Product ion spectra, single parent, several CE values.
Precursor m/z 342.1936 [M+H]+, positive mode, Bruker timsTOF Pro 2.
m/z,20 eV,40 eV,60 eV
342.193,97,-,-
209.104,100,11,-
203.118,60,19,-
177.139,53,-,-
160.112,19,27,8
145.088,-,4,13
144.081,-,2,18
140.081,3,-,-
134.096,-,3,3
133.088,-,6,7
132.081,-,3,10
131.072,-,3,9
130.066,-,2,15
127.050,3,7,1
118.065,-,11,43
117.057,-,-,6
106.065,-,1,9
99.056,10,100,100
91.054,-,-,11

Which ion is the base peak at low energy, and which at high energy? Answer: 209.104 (C9H13N4O2+) and 99.056 (C4H7N2O+), respectively.
Top-ranked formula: C18H23N5O2
Give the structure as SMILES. CC1Cc2ccccc2N1CCNC(=O)NCc1nc(C2CC2)no1
